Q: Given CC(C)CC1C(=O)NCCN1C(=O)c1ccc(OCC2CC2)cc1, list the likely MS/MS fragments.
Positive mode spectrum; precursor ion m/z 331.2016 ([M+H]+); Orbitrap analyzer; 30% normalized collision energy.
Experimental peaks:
218.1177 (100) 164.0706 (58) 121.0283 (39) 175.0755 (33) 303.2070 (9) 112.1120 (3)
